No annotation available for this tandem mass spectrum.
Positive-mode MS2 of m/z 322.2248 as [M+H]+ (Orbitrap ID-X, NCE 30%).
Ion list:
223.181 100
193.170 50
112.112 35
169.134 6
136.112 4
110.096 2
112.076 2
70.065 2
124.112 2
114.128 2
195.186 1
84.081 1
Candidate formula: C16H27N5O2. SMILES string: CC(C)N1CCCC(N2CCCC(n3cc(CO)nn3)C2)C1=O.
